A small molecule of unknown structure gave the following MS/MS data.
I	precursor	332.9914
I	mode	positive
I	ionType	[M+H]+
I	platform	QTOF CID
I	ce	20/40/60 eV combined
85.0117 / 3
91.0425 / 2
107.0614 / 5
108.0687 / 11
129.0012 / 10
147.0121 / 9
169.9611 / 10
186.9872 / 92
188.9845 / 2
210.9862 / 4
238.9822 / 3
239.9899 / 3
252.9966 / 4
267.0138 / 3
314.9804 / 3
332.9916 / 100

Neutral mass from [M+H]+: 332.9914 - 1.0073 = 331.9841 Da.
The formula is C11H13BrN2O3S (+3.3 ppm, RDBE 6).
Candidate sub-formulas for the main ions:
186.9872 C6H8BrN2+, loss of C5H6O3S
169.9611 C6H5BrN+, loss of C5H9NO3S
147.0121 C5H7O3S+, loss of C6H7BrN2
129.0012 C5H5O2S+, loss of C6H9BrN2O
108.0687 C6H8N2+, loss of C5H6BrO3S
In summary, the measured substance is Cc1cnc(NC(=O)C2CCS(=O)(=O)C2)c(Br)c1, of composition C11H13BrN2O3S.
